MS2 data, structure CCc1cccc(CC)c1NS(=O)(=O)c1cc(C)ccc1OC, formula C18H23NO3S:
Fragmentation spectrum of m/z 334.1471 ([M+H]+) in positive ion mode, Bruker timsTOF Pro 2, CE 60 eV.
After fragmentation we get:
mass/charge	I(rel)
91.055	4.2
115.055	4.5
117.071	3.8
118.067	3.1
119.074	22.3
120.081	10.0
134.097	100.0
149.121	4.0
